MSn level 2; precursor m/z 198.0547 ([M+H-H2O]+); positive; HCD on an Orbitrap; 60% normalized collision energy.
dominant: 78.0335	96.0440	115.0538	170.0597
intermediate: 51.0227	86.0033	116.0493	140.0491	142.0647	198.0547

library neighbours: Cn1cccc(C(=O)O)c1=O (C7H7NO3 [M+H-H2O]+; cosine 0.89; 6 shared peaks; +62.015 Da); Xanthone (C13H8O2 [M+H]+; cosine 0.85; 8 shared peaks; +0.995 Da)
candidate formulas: C12H9NO3 (-1.2 ppm), C6H10N5O2P (+3.6 ppm), C7H9F4NO2 (+4.9 ppm); 6 CHNOPSFCl formulas within 5 ppm
formula: C12H9NO3
neutral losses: CO (carbon monoxide) to 170.0597
name: 2-(pyridin-2-yloxy)benzoic acid
smiles: O=C(O)c1ccccc1Oc1ccccn1
